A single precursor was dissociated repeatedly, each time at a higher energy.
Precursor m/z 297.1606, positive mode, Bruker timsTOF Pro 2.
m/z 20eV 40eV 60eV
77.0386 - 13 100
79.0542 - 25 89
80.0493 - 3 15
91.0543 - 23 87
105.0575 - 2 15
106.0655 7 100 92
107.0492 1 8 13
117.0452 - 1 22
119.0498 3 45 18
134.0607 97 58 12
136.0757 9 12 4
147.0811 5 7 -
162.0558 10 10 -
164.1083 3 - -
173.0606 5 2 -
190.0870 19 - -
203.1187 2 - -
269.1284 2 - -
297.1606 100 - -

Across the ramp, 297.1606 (C18H21N2O2+) is the base peak at the low end and 77.0386 (C6H5+) at the high end.
{"adduct": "[M+H]+", "fragments": "190.0870 C11H12NO2+; 136.0757 C8H10NO+; 134.0607 C8H8NO+; 119.0498 C8H7O+; 117.0452 C7H5N2+; 107.0492 C7H7O+; 106.0655 C7H8N+; 105.0575 C7H7N+", "formula": "C18H20N2O2", "smiles": "O=C(c1cc[nH]c1C1CC1)N1CCC(Oc2ccccc2)C1"}
